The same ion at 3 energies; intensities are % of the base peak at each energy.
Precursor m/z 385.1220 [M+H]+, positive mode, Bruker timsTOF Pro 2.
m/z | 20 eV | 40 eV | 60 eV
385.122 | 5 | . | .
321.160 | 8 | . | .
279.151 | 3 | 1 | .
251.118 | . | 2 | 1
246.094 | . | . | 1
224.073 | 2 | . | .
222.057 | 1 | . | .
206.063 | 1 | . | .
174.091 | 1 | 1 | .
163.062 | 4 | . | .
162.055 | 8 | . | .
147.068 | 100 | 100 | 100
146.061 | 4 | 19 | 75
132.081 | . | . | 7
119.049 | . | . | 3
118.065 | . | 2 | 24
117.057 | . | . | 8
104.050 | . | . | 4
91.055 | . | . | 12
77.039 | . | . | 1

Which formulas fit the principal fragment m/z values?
147.068 C9H9NO+, 146.061 C9H8NO+, 118.065 C8H8N+, 91.055 C7H7+
Empirical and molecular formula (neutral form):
C20H20N2O4S
Translate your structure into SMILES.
C1CCc2ccc(S(=O)(=O)Nc3ccc4occ(C)c4c3)cc2N1C(C)=O
